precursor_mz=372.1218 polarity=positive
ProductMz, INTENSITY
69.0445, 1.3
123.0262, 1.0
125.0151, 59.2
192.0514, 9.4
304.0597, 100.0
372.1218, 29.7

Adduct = [M+H]+
Formula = C18H18ClN5O2
Name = 7-[(2-chlorobenzyl)amino]-3-cyclopentylpyrimido[4,5-d]pyrimidine-2,4(1H,3H)-dione
Smiles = O=c1[nH]c2nc(NCc3ccccc3Cl)ncc2c(=O)n1C1CCCC1
Instrument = Orbitrap ID-X
Collision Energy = NCE 30%
